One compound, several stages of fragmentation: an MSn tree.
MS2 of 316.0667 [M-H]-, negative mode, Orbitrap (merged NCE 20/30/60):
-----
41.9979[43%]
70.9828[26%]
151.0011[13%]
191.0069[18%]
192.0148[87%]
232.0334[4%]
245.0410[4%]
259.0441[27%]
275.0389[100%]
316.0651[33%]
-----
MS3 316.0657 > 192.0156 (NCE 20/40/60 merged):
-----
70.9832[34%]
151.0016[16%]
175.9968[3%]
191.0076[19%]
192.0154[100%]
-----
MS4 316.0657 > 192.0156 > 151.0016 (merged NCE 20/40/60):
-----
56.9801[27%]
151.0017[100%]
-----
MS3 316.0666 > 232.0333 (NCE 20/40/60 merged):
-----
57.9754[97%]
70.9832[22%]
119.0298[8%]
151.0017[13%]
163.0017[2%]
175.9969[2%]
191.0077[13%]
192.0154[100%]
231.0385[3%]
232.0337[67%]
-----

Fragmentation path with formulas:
C14H11FN5OS- -(C5H6N3O)-> C9H5FN2S- -(CHN2)-> C8H4FS-
C14H11FN5OS- -(C3H4N2O)-> C11H7FN3S-
Formula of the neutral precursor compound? C14H12FN5OS. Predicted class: Organoheterocyclic compounds > Azoles > Thiazoles. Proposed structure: s1cc(-c2ccc(F)cc2)nc1NN=C(C)c1nonc1C. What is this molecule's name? N-[4-(4-Fluoro-phenyl)-3H-thiazol-2-ylidene]-N'-[1-(4-methyl-furazan-3-yl)-ethylidene]-hydrazine.
